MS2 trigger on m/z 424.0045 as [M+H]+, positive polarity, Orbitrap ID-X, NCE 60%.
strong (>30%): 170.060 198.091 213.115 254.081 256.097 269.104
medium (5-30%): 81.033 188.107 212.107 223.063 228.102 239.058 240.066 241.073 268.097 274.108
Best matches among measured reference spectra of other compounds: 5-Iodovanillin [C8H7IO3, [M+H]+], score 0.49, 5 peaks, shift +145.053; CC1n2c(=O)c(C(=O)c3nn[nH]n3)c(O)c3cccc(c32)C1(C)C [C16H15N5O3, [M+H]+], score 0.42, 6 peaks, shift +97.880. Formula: C17H14INO4. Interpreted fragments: 269.104 C16H15NO3+, 256.097 C15H14NO3+, 254.081 C15H12NO3+. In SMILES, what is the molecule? CC(C)c1cc2oc(=O)c(I)c(O)c2c(=O)n1-c1ccccc1.
